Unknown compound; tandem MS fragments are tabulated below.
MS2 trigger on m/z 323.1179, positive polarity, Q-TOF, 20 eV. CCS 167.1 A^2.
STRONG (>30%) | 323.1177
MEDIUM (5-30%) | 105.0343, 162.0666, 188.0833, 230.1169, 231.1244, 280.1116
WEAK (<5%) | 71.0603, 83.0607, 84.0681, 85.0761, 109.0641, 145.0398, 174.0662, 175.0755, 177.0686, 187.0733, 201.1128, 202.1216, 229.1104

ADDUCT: [M+H]+
FORMULA: C14H18N4O3S
GROUPS: aniline nitrogen, sulfonamide, benzene ring, piperazine
SMILES: CCS(=O)(=O)N1CCN(c2noc(-c3ccccc3)n2)CC1
NAME: 1-(ethanesulfonyl)-4-(5-phenyl-1,2,4-oxadiazol-3-yl)piperazine
